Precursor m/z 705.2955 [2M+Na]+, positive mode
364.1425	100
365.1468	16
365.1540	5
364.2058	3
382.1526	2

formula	C19H20FN3O2
instrument	Bruker timsTOF Pro 2
collision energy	20/40/60 eV combined
ccs	247.7
